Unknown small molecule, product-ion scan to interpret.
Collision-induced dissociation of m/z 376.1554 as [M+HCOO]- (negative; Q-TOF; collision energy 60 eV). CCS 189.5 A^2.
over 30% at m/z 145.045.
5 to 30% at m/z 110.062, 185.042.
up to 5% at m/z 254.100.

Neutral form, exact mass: 331.1584. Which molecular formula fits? C19H22FNO3. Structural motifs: amide, alcohol, benzene ring, aryl fluoride. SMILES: O=C(NC(CCO)C1CCOCC1)c1ccc(F)c2ccccc12.
